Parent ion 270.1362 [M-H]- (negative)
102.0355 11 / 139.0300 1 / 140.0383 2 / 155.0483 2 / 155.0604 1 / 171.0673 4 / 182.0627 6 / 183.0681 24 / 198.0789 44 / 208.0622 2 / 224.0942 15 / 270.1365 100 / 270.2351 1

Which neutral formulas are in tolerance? C14H17N5O (+0.6 ppm), C13H21NO5 (+5.5 ppm), C11H23F2NO2S (+6.3 ppm), C8H19F2N5O3 (-7.8 ppm); 14 CHNOPSFCl formulas within 10 ppm. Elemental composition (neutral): C14H17N5O. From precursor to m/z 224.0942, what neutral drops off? C2H6O. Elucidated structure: Cc1nnc2c3ccccc3c(NC(C)CCO)nn12. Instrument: Bruker timsTOF Pro 2. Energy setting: stepped 20/40/60 eV. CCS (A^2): 163.8.
